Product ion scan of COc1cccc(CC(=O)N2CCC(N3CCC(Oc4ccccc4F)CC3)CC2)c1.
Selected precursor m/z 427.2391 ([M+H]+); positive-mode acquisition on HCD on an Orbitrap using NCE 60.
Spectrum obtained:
42.0338=3.3 <C2H4N+> / 55.0541=17.6 <C4H7+> / 56.0493=28.7 <C3H6N+> / 67.0539=3.1 <C5H7+> / 84.0805=100.0 <C5H10N+> /
121.0646=24.3 <C8H9O+> / 124.1119=9.4 <C8H14N+> / 161.0598=2.4 <C10H9O2+> / 162.0914=10.0 <C10H12NO+> / 196.1135=2.5 <C11H15FNO+> /
208.1136=2.5 <C12H15FNO+>
